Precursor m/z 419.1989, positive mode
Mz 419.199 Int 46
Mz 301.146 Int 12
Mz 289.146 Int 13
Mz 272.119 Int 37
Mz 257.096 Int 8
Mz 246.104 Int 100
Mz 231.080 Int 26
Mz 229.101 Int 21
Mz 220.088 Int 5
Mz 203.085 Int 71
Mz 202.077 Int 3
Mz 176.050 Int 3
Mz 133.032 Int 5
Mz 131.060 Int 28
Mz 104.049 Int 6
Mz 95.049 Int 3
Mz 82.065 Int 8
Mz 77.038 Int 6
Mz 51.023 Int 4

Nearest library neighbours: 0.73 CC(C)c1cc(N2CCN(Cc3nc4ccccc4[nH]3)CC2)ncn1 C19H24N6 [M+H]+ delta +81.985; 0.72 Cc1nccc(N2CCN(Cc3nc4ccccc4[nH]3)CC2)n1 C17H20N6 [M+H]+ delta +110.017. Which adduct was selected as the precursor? [M+H]+. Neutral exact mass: 418.1917. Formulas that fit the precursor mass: C23H23FN6O (-0.3 ppm), C16H29F3N2O7 (-2.5 ppm), C19H32Cl2N4O2 (+3.3 ppm), C19H31ClF4O3 (+4.4 ppm); 66 CHNOPSFCl formulas within 5 ppm. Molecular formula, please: C23H23FN6O. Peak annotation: 301.146 C16H18FN4O+, 289.146 C15H18FN4O+, 272.119 C15H15FN3O+, 246.104 C13H13FN3O+, 220.088 C11H11FN3O+, 131.060 C8H7N2+, 82.065 C5H8N+, 77.038 C6H5+. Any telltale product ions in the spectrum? 77.038 = phenyl. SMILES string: COc1ccc(-c2ncnc(N3CCN(Cc4nc5ccccc5[nH]4)CC3)c2F)cc1. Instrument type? Orbitrap ID-X, MSn scans merged into one pseudo-MS2. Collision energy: NCE 20/40/45/60 merged.
